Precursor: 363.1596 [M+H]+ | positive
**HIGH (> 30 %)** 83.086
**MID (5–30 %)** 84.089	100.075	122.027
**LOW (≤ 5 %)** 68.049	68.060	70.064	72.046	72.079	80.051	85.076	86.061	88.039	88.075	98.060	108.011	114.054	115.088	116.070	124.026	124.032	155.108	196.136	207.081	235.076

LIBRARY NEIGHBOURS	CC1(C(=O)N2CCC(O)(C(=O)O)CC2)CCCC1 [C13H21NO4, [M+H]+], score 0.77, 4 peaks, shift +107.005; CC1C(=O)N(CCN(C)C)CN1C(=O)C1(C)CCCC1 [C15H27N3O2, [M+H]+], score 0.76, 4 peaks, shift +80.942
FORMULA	C15H26N2O6S
SMILES	CS(=O)(=O)N(CC(=O)O)CC1CN(C(=O)C2CCCCC2)CCO1
INSTRUMENT	Bruker timsTOF Pro 2
COLLISION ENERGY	60 eV
CCS	179.5
